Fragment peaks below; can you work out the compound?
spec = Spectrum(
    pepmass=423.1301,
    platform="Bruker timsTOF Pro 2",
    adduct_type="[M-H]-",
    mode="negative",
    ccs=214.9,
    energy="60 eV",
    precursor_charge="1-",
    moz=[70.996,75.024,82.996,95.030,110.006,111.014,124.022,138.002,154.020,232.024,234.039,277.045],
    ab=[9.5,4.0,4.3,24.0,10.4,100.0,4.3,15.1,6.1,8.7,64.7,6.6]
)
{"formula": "C22H21FN4O2S", "name": "N-[2-(2-cyclopropylpyrimidin-5-yl)ethyl]-5-(3-fluorobenzamido)-3-methylthiophene-2-carboxamide", "smiles": "c1ccc(C(=O)Nc2cc(C)c(C(=O)NCCc3cnc(C4CC4)nc3)s2)cc1F"}
